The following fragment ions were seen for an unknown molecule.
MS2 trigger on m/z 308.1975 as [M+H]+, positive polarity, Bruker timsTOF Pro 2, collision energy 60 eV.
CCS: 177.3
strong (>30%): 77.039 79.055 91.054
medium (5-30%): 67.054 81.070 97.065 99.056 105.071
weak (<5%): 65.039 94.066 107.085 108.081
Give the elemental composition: C16H25N3O3
Suggested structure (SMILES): C1C(NCC(=O)Nc2cc(C)on2)C2(CCCC2)C1OCC
